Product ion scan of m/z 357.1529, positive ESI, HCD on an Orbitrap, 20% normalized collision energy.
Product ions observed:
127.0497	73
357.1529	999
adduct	[M+H]+
formula	C16H19F3N4O2
smiles	FC(F)(F)c1cccc(N2CCN(CCN3C(=O)CNC3=O)CC2)c1
